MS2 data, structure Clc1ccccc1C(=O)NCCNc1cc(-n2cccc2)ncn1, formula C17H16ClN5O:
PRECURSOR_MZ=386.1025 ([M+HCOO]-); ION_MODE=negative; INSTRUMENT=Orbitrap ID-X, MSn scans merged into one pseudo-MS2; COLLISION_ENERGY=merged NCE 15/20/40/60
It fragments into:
BIG PEAKS, >30% at m/z 340.097 [C17H15ClN5O-].
MID-SIZE PEAKS, 5-30% at m/z 228.088 [C11H10N5O-],159.068 [C8H7N4-],44.998,41.998 [CNO-].
